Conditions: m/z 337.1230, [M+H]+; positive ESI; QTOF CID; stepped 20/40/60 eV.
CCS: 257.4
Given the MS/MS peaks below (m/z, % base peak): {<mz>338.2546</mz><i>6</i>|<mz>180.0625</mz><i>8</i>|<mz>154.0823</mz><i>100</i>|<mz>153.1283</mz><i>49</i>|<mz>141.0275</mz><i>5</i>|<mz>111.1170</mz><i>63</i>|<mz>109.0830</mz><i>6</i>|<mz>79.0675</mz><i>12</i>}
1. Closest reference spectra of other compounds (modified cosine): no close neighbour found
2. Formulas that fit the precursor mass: C16H18ClFN4O (+1.2 ppm), C14H14F2N6O2 (+3.3 ppm), C10H20ClF3N4O3 (-5.6 ppm), C11H20F4N2O3S (+7.9 ppm), C22H15F3 (+9.3 ppm); 76 CHNOPSFCl formulas within 10 ppm
3. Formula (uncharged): C16H18ClFN4O
4. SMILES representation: CCn1cc(C(=O)N2CCC(F)(c3cccc(Cl)c3)CC2)nn1
